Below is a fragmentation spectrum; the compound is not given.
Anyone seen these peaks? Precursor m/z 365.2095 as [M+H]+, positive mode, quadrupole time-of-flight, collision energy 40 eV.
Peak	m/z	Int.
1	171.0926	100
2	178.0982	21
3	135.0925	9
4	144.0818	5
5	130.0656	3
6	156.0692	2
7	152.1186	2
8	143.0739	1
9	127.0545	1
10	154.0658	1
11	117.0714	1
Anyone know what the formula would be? C20H24N6O
Annotated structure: c1cc(C(C)NC(=O)N2CCC(c3ccn[nH]3)CC2)ccc1-n1cccn1
